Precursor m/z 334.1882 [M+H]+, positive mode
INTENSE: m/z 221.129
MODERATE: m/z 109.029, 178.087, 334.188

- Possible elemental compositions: C16H23N5O3 (+2.5 ppm), C14H20FN9 (-4.9 ppm), C16H23F4N3 (-5.7 ppm), C15H27NO7 (+6.5 ppm); 23 CHNOPSFCl formulas within 10 ppm
- Deduce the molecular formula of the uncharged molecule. C16H23N5O3
- Which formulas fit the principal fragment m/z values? 221.129 C12H17N2O2+; 178.087 C10H12NO2+; 109.029 C6H5O2+
- SMILES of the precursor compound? N(C(=O)c1ccoc1C)C1CCN(Cc2nc(N(C)C)no2)CC1
- Instrument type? Bruker timsTOF Pro 2
- Energy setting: 20 eV
- CCS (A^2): 180.3
